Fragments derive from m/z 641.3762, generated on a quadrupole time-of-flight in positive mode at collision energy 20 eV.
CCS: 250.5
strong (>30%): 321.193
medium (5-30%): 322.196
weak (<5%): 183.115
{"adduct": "[2M+H]+", "formula": "C16H24N4O3", "smiles": "Cc1n[nH]c(C)c1C1COCCN1C(=O)CC(=O)NCC1CC1", "name": "N-(cyclopropylmethyl)-3-[3-(3,5-dimethyl-1H-pyrazol-4-yl)morpholin-4-yl]-3-oxopropanamide"}
